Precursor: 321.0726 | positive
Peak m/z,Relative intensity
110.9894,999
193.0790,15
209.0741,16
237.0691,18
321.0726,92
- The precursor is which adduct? [M+H]+
- Empirical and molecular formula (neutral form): C15H16N2O2S2
- For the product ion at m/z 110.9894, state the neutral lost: C10H14N2OS
- Structure, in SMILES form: CC1CN(C(=O)c2cccs2)CCN1C(=O)c1cccs1
- MS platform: Orbitrap ID-X
- Which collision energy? 20% (normalized)
